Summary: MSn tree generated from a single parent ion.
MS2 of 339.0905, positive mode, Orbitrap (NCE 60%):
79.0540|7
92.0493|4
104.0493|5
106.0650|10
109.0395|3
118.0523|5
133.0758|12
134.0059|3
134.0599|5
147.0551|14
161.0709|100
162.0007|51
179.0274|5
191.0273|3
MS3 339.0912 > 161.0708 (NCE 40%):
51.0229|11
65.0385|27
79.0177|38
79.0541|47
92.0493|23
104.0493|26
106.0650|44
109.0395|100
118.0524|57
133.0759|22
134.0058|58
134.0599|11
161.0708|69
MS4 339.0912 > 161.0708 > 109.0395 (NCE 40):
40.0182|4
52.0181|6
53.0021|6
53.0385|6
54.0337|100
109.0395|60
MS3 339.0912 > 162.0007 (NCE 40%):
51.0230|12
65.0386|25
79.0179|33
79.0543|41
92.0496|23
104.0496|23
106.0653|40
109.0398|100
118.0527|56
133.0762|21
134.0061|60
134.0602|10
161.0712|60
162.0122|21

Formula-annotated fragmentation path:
C17H15N4O2S+ -(C8H6N2OS)-> C9H9N2O+ -(C4H4)-> C5H5N2O+
C17H15N4O2S+ -(C9H11N3O)-> C8H4NOS+
Adduct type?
[M+H]+
Proposed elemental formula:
C17H14N4O2S
Best-matching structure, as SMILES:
Cn1nccc1-c1ccc(CNC(=O)c2ccc3ncsc3c2)o1
